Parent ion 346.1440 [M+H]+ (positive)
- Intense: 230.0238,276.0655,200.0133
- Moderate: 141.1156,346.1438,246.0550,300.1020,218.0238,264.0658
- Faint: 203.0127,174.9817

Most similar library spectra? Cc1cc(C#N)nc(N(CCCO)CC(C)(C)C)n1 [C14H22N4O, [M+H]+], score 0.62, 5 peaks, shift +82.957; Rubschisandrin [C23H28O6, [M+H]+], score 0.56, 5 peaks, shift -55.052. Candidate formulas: C13H21FN5O3P (+0.3 ppm), C14H23N3O5S (+2.6 ppm), C12H25FNO7P (+4.2 ppm); 65 CHNOPSFCl formulas within 10 ppm. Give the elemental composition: C14H23N3O5S. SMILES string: N1(S(=O)(=O)c2[nH]ncc2C(=O)OCC)CCOC(C(C)(C)C)C1. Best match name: ethyl 5-[(2-tert-butylmorpholin-4-yl)sulfonyl]-1H-pyrazole-4-carboxylate. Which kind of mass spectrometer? Bruker timsTOF Pro 2. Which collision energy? 20 eV. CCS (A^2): 179.6.
